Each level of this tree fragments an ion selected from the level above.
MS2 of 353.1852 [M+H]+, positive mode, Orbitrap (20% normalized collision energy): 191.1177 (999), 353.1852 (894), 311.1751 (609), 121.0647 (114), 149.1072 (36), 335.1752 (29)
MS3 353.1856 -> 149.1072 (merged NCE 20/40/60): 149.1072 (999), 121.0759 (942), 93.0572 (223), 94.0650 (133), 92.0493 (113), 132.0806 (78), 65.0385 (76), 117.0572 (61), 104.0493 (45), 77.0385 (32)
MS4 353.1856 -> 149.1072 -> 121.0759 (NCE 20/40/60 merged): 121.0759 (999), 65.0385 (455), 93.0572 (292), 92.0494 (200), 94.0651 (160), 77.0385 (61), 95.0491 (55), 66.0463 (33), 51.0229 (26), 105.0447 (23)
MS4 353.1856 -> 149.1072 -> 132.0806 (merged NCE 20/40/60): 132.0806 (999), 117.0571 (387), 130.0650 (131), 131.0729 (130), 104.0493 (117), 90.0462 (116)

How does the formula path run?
C21H25N2O3+ -(C12H12O3)-> C9H13N2+ -(C2H4)-> C7H9N2+
C21H25N2O3+ -(C12H12O3)-> C9H13N2+ -(H3N)-> C9H10N+
formula	C21H24N2O3
smiles	COc1ccc(CCC(=O)Nc2ccc3c(c2)N(C(C)=O)CCC3)cc1
